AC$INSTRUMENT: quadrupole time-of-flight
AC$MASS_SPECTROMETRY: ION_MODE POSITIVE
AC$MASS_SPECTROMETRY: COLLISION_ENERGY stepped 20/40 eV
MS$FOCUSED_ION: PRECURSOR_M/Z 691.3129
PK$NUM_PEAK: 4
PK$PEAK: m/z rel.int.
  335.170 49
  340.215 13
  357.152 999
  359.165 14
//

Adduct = [2M+Na]+
Neutral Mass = 334.1617
Formula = C14H21F3N4O2
Precursor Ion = C28H42F6N8NaO4+
